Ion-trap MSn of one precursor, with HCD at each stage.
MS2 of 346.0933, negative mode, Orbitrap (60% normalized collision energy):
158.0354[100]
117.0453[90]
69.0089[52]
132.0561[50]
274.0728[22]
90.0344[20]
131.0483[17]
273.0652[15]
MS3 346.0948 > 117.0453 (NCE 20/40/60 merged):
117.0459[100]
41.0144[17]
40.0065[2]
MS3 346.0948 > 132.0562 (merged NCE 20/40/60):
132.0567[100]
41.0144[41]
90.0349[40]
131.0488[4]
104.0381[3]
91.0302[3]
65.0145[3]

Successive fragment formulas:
C18H12N5O3- -(C11H7N3O3)-> C7H5N2-
C18H12N5O3- -(C11H6N2O3)-> C7H6N3-
adduct: [M-H]-
formula: C18H13N5O3
smiles: o1nc(-c2cccc(NC(=O)c3ccc(-c4ncon4)cc3)c2)nc1C
